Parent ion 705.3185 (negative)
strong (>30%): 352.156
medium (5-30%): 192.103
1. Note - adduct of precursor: [2M-H]-
2. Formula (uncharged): C21H23NO4
3. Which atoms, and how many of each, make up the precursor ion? C42H45N2O8-
4. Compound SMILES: c1cccc2c1OCCC2C(=O)NCC(Cc1cccc(C)c1)C(=O)O
5. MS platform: Bruker timsTOF Pro 2
6. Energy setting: 20/40/60 eV combined
7. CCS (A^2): 267.0
